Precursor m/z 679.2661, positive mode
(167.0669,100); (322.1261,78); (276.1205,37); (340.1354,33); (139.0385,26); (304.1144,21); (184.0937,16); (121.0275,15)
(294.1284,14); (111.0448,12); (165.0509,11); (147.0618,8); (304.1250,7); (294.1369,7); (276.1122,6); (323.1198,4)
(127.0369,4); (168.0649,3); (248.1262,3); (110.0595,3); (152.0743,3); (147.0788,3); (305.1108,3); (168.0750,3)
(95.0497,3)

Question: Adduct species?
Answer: [2M+H]+
Question: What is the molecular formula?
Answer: C17H19F2NO4
Question: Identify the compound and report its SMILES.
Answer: O=C(C1=CC(O)C(O)C(O)C1)N1CC(Cc2ccc(F)c(F)c2)C1
Question: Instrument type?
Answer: Bruker timsTOF Pro 2
Question: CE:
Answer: 60 eV
Question: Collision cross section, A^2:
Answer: 246.2
